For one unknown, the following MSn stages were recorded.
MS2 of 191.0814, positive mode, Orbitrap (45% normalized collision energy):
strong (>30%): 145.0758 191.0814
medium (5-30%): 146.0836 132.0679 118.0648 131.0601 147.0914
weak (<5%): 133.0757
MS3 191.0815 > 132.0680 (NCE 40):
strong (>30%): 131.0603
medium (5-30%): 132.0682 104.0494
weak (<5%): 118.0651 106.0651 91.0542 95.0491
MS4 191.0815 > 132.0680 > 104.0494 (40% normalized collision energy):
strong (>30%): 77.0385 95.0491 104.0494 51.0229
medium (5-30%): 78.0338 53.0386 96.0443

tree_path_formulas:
C10H11N2O2+ -(C2H3O2)-> C8H8N2+ -(CH2N)-> C7H6N+
ADDUCT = [M+H]+
FORMULA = C10H10N2O2
SMILES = Cc1ccc2c(c1)ncn2CC(=O)O
